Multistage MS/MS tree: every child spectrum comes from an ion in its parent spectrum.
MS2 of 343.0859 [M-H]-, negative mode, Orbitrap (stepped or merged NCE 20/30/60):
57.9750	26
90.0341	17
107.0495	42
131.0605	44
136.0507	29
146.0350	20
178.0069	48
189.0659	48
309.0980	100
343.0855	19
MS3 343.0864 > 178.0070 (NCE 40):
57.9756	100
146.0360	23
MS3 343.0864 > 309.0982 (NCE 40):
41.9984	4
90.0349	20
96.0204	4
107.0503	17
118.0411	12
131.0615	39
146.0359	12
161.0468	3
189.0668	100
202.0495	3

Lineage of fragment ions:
C16H15N4O3S- -(C9H11NO2)-> C7H4N3OS-
C16H15N4O3S- -(H2S)-> C16H13N4O3-
formula	C16H16N4O3S
smiles	Cc1cccc(OCC(=O)NC(=S)NNC(=O)c2ccncc2)c1
